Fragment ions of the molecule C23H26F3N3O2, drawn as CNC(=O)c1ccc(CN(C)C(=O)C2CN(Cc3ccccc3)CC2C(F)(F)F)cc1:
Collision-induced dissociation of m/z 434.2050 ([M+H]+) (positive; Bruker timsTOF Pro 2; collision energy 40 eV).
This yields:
m/e            rel_int (%)    ion
91.055         100
120.081        16             C8H10N+
148.077        29
256.095        26             C13H13F3NO+
285.122        2              C14H16F3N2O+
311.100        3              C15H14F3N2O2+
313.116        3              C15H16F3N2O2+
434.206        5              C23H27F3N3O2+
Collision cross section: 195.7
